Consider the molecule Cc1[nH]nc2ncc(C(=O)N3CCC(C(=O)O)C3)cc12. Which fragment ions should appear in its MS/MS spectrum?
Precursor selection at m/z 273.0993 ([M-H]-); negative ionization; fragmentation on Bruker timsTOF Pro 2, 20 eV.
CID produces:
132.056 33 C7H6N3- | 175.062 9 C8H7N4O- | 229.109 100 C12H13N4O- | 273.099 45 C13H13N4O3-
CCS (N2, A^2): 186.0
